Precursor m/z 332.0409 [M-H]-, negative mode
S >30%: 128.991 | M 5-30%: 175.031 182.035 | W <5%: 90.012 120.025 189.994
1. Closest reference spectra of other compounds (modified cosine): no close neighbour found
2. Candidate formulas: C16H10ClF2N3O (+0.4 ppm), C12H12FNO9 (-4.3 ppm), C11H16ClF3NO3P (-8.0 ppm); 87 CHNOPSFCl formulas within 10 ppm
3. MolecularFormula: C16H10ClF2N3O
4. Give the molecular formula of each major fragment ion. 182.035 C10H4N3O-, 128.991 C6H3ClF-
5. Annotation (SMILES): O=C(Nc1cnn(-c2ccccc2F)c1)c1cc(Cl)ccc1F
6. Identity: 5-chloro-2-fluoro-N-[1-(2-fluorophenyl)-1H-pyrazol-4-yl]benzamide
7. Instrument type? Bruker timsTOF Pro 2
8. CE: 40 eV
9. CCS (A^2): 176.5
